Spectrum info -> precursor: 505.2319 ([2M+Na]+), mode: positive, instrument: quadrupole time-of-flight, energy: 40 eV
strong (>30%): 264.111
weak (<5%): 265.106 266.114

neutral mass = 241.1215
formula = C14H15N3O
fragments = 264.111 C14H15N3NaO+
